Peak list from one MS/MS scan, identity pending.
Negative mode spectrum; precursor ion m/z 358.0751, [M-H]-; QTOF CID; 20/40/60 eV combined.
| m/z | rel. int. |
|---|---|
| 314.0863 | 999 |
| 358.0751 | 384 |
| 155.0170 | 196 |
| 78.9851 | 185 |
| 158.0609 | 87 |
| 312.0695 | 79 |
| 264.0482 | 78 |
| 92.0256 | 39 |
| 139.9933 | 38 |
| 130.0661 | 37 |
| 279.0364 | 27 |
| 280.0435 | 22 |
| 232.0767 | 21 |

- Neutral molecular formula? C18H17NO5S
- Annotated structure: c1(C(=O)N2Cc3ccccc3CC2C(=O)O)cccc(S(C)(=O)=O)c1
